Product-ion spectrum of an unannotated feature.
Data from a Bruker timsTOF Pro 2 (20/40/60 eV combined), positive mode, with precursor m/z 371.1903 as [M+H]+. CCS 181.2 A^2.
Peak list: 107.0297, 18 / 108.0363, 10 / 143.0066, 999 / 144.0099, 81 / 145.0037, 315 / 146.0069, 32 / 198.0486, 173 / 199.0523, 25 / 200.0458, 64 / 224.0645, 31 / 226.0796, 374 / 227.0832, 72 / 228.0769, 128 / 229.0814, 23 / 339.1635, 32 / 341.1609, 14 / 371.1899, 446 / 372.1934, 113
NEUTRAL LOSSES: CH4O (methanol) to 339.1635
FORMULA: C19H28ClFN2O2
SMILES: COC1(CNC2CCN(Cc3c(F)cccc3Cl)CC2)CCOCC1
